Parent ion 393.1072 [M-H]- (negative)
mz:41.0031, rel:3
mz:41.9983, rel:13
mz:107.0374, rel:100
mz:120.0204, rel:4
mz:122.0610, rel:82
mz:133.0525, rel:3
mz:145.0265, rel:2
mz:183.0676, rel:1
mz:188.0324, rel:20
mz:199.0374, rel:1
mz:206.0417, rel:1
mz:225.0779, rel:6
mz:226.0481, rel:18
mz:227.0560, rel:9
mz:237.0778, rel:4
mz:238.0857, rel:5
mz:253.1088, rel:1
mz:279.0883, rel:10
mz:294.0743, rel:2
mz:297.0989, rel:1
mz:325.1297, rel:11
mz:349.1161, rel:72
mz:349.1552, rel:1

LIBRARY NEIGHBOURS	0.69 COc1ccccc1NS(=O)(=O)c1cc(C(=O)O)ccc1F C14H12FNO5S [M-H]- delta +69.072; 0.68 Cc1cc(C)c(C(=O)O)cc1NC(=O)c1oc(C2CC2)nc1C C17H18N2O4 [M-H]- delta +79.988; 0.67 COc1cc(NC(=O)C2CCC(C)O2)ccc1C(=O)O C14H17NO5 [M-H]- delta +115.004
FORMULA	C19H17F3N2O4
PRECURSOR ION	C19H16F3N2O4-
RDBE	11
SMILES	COc1ccc(N2CC(CNC(=O)c3cccc(C(F)(F)F)c3)OC2=O)cc1
INSTRUMENT	Orbitrap ID-X, MSn scans merged into one pseudo-MS2
COLLISION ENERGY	stepped or merged NCE 15/20/40/60
